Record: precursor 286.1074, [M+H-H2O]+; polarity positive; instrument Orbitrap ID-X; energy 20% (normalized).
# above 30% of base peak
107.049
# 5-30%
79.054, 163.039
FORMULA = C16H17NO5
FRAGMENTS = 163.039 C9H7O3+; 107.049 C7H7O+; 79.054 C6H7+
RDBE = 9
GROUPS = ester; amide; alcohol; methoxy; benzene ring; furan
SMILES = COC(=O)c1ccc(C(=O)NCCC(O)c2ccco2)cc1
